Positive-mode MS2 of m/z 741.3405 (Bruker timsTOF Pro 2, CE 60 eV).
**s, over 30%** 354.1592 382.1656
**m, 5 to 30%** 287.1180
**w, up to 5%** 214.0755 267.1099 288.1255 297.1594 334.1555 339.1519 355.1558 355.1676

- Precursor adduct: [2M+Na]+
- Formula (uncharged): C18H22FN5O2
- In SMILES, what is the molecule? O=C(CCC1CCCOC1)Nc1cc(-n2nnnc2C2CC2)ccc1F
